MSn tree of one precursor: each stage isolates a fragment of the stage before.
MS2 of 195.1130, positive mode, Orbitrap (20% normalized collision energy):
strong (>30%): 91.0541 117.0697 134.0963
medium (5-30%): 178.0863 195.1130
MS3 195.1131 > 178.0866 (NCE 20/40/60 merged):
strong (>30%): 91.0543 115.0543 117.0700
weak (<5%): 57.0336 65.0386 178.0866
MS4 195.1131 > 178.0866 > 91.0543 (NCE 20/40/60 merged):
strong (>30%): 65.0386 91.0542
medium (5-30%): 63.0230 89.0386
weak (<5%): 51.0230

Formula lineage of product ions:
C10H15N2O2+ -(H3N)-> C10H12NO2+ -(C3H5NO2)-> C7H7+
1. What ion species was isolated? [M+H]+
2. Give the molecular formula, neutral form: C10H14N2O2
3. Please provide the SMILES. NC(=O)OCC(N)Cc1ccccc1
4. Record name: Solriamfetol
